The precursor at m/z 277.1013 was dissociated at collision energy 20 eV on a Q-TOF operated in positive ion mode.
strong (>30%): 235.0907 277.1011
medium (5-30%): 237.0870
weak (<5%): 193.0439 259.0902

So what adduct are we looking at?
[M+H]+
Neutral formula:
C14H16N2O2S
functional_groups:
amide, benzene ring, thiazole
Translate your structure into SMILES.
CCCOc1ccc(-c2csc(NC(C)=O)n2)cc1
